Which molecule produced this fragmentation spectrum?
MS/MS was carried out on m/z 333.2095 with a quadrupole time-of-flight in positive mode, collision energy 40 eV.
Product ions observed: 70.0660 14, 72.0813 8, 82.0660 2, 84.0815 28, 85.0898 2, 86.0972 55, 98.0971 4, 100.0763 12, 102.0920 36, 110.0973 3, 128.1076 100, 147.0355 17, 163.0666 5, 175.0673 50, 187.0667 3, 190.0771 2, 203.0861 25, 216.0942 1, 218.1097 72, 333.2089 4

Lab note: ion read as [M+H]+, so M = 333.2095 - 1.0073 = 332.2022 Da.
Accurate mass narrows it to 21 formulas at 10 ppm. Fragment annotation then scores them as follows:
C18H25FN4O +3.0 ppm, 71%
C8H23F3N10O +4.2 ppm, 60%
C13H28N6O2S +8.4 ppm, 65%
Fragment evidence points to C18H25FN4O; deviation +3.0 ppm, 8 rings plus double bonds.
Taking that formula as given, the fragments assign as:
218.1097 C12H13FN3+, loss of C6H13NO
175.0673 C10H8FN2+, loss of C8H18N2O
147.0355 C8H4FN2+, loss of C10H22N2O
128.1076 C7H14NO+, loss of C11H12FN3
102.0920 C5H12NO+, loss of C13H14FN3
100.0763 C5H10NO+, loss of C13H16FN3; methylene-morpholinium
86.0972 C5H12N+, loss of C13H14FN3O
84.0815 C5H10N+, loss of C13H16FN3O
70.0660 C4H8N+, loss of C14H18FN3O
Annotation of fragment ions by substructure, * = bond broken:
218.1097 *CN1CCN(c2ccc(C#N)cc2F)CC1
128.1076 *CC1CN(CC)CCO1
102.0920 *CN(CC)CCO*
86.0972 *CCN(C*)CC
The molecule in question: 4-{4-[(4-ethylmorpholin-2-yl)methyl]piperazin-1-yl}-3-fluorobenzonitrile (C18H25FN4O), SMILES CCN1CCOC(CN2CCN(c3ccc(C#N)cc3F)CC2)C1.
